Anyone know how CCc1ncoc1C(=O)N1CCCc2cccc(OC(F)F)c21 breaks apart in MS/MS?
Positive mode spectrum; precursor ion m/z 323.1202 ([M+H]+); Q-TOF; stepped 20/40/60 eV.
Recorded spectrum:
strong (>30%): 323.1210 [C16H17F2N2O3+]
medium (5-30%): 160.0764 176.0712 148.0397 [C8H6NO2+] 132.0449 211.0990 210.0920 [C11H13FNO2+] 124.0399 [C6H6NO2+]
Ion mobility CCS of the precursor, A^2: 166.6
